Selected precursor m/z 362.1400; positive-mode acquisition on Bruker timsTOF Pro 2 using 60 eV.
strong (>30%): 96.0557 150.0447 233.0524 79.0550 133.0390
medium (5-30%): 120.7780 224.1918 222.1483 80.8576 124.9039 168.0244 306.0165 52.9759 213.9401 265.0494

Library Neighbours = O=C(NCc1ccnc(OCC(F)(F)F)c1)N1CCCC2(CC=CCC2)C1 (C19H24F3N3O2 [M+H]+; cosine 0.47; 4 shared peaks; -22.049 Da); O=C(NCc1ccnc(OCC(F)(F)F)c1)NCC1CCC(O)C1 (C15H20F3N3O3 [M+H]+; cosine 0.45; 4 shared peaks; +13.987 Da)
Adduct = [M+Na]+
Formula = C17H25NO4S
Precursor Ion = C17H25NNaO4S+
Groups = alcohol, sulfonamide, benzene ring, pyrrolidine
Smiles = CCc1cccc(S(=O)(=O)N2CCCC2C2COCCC2O)c1
